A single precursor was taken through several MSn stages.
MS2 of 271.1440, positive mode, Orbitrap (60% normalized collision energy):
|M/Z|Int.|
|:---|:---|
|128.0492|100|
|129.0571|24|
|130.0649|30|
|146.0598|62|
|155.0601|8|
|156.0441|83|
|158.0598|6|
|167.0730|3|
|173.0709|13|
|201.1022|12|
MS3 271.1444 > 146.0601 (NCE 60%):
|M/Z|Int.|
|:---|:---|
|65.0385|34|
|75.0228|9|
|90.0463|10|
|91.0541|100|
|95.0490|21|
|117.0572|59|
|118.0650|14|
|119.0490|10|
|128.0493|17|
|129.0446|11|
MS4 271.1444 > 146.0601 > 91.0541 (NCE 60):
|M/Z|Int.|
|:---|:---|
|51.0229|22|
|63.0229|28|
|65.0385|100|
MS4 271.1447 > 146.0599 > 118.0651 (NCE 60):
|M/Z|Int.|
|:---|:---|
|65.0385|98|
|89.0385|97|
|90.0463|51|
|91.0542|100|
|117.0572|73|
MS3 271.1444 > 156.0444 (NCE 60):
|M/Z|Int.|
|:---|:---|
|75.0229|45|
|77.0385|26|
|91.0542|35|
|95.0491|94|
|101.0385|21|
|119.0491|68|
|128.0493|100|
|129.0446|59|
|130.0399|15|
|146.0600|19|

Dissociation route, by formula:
C16H19N2O2+ -(C6H13NO)-> C10H6NO+
Precursor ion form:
[M+H]+
Proposed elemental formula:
C16H18N2O2
Give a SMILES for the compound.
CCN(C(=O)c1ccc2cccnc2c1)C1CCOC1
